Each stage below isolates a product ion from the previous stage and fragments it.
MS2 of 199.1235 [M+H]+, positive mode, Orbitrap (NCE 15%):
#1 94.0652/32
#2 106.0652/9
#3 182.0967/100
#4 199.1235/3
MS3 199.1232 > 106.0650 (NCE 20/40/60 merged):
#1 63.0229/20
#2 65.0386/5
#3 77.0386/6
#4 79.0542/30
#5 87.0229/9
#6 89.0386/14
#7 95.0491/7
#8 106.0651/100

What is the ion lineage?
C13H15N2+ -(C6H7N)-> C7H8N+
formula: C13H14N2
class: Amines
smiles: NC(Cc1ccccn1)c1ccccc1
name: Lanicemine
